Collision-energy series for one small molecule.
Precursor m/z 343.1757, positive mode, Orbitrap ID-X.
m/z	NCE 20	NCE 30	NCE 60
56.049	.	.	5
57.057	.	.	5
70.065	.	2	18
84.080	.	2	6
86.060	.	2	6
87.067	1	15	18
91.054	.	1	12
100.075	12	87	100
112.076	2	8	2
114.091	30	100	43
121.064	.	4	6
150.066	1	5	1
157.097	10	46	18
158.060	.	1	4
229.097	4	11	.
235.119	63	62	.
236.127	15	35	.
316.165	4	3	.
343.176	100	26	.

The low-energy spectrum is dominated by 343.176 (C18H23N4O3+), the high-energy spectrum by 100.075 (C5H10NO+).
{"adduct": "[M+H]+", "fragments": "235.119 C11H15N4O2+; 229.097 C13H13N2O2+; 114.091 C6H12NO+; 100.075 C5H10NO+; 91.054 C7H7+; 70.065 C4H8N+", "formula": "C18H22N4O3", "smiles": "Cc1ccccc1OCc1nc(C#N)c(NCCN2CCOCC2)o1"}
